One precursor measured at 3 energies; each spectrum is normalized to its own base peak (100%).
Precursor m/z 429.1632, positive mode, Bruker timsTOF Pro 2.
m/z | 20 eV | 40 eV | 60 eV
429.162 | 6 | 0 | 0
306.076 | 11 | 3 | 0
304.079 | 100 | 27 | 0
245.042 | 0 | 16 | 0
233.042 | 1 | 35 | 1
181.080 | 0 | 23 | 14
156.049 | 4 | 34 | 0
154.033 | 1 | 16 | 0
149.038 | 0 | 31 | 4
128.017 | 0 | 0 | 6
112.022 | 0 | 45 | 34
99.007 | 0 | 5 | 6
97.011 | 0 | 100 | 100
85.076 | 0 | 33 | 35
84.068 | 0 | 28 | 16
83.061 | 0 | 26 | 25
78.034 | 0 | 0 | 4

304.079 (C11H18N3O3S2+) is most intense at low collision energy but is overtaken by 97.011 (C5H5S+) at high collision energy.
Precursor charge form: [M+H]+
Assign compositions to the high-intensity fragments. 304.079 C11H18N3O3S2+, 156.049 C7H10NOS+, 154.033 C7H8NOS+, 112.022 C5H6NS+, 97.011 C5H5S+, 85.076 C4H9N2+, 84.068 C4H8N2+, 83.061 C4H7N2+
State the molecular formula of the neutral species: C18H28N4O4S2
Elucidated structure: CC(=O)NCc1ccc(S(=O)(=O)N2CCN(C(=O)NC3CCCCC3)CC2)s1
